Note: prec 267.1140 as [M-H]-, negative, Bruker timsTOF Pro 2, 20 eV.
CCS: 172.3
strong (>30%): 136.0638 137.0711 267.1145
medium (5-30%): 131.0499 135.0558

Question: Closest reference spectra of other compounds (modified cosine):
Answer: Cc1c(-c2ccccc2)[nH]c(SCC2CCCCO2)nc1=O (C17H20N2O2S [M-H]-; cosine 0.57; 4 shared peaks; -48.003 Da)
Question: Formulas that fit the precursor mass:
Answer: C16H16N2O2 (+0.4 ppm), C10H22Cl2N4 (-3.3 ppm), C13H17FN2O3 (-3.9 ppm), C15H21ClO2 (-6.5 ppm); 20 CHNOPSFCl formulas within 10 ppm
Question: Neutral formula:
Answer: C16H16N2O2
Question: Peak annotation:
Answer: 137.0711 C7H9N2O-, 136.0638 C7H8N2O-, 135.0558 C7H7N2O-
Question: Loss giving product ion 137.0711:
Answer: C9H6O
Question: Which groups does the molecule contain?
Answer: amide; benzene ring
Question: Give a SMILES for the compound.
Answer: O=C(Nc1noc2c1CCCC2)C1Cc2ccccc21
